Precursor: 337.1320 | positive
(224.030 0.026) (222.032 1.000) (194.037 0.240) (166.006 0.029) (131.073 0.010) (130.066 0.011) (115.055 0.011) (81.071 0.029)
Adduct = [M+H]+
Neutral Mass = 336.1241
Formula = C17H21ClN2O3
Smiles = O=C(NC1(CO)CCCC1)c1cc(N2CCCC2=O)ccc1Cl
Name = 2-chloro-N-[1-(hydroxymethyl)cyclopentyl]-5-(2-oxopyrrolidin-1-yl)benzamide
Instrument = Bruker timsTOF Pro 2
Collision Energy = 40 eV
Ccs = 180.5
